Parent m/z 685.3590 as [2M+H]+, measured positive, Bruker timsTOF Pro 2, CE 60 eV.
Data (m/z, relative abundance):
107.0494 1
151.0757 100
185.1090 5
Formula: C17H24F2N2O3
Name: 1-[(4,4-difluorocyclohexyl)methyl]-3-[(3,4-dimethoxyphenyl)methyl]urea
Smiles: COc1ccc(CNC(=O)NCC2CCC(F)(F)CC2)cc1OC
